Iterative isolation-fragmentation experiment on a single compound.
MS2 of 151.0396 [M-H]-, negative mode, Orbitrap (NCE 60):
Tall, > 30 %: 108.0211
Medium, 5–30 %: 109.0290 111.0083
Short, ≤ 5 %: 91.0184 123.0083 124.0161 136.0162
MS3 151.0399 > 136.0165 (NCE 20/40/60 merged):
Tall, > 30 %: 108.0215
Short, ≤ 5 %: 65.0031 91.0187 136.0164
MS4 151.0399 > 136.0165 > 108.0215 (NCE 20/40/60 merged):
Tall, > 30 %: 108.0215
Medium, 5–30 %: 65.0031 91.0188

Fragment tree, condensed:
C8H7O3- -(CH3)-> C7H4O3- -(CO)-> C6H4O2-
1. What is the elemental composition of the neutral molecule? C8H8O3
2. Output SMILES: c1(C(C)=O)ccc(O)c(O)c1
3. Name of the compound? 3',4'-Dihydroxyacetophenone
4. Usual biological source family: Pinaceae
